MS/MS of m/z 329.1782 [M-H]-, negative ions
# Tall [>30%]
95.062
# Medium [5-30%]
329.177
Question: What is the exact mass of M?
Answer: 330.1856
Question: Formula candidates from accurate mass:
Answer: C18H23FN4O (-0.3 ppm), C18H31FS2 (+1.1 ppm), C21H22N4 (+3.1 ppm); 31 CHNOPSFCl formulas within 10 ppm
Question: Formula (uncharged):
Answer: C18H23FN4O
Question: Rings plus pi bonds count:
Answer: 9
Question: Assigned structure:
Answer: CCc1cc(C(=O)NC2CCN(Cc3ccc(F)cc3)CC2)[nH]n1
Question: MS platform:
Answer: Bruker timsTOF Pro 2
Question: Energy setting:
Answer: 40 eV
Question: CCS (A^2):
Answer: 194.7
